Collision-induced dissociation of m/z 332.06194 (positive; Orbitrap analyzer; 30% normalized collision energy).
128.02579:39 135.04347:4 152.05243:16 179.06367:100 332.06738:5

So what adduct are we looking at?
[M+H]+
Anyone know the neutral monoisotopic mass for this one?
331.0546
What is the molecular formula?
C16H14ClN3OS
Assign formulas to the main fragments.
179.06367 C9H11N2S+, 152.05243 C8H10NS+, 128.02579 C6H7ClN+
Unsaturation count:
11
Translate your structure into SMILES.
s1c2c(c(C#N)c1NC(=O)Nc1cccc(Cl)c1)CCCC2
